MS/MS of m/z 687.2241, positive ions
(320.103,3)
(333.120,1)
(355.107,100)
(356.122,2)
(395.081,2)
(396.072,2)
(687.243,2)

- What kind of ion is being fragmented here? [2M+Na]+
- Candidate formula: C17H17FN2O4
- Formula, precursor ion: C34H34F2N4NaO8+
- What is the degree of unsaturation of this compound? 10
- MS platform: Bruker timsTOF Pro 2
- CE: 20 eV
- CCS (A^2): 237.8
